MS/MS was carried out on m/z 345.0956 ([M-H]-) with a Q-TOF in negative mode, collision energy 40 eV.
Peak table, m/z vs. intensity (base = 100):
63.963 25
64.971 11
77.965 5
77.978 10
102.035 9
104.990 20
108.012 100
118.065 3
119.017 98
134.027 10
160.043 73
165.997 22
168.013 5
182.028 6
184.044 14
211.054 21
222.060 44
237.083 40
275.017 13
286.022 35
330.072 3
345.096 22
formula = C14H22N2O4S2
smiles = CC(NS(=O)(=O)CC1CC1)c1cccc(S(=O)(=O)N(C)C)c1
